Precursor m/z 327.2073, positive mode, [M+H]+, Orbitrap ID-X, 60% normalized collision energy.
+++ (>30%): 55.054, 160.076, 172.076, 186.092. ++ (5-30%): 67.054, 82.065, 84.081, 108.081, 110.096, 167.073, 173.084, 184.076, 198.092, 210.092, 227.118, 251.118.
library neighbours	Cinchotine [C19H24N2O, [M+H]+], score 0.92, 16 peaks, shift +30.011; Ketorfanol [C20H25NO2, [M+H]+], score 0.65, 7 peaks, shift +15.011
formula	C20H26N2O2
fragments	251.118 C16H15N2O+; 198.092 C13H12NO+; 186.092 C12H12NO+; 184.076 C12H10NO+; 172.076 C11H10NO+; 160.076 C10H10NO+; 110.096 C7H12N+; 55.054 C4H7+
class	Cinchona alkaloids
smiles	CCC1CN2CCC1CC2C(O)c1ccnc2ccc(OC)cc12
